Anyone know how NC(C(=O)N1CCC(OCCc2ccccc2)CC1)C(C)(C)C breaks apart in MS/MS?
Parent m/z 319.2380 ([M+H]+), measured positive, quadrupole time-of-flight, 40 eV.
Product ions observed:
Dominant (over 30%): m/z 84.0818 [C5H10N+] 86.0974 [C5H12N+]
Intermediate (5 to 30%): m/z 105.0708 [C8H9+] 206.1550 [C13H20NO+]
